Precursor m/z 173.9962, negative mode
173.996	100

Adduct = [M-H]-
Formula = C6H6ClNO3
Instrument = Orbitrap ID-X
Collision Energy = stepped or merged NCE 15/20/60
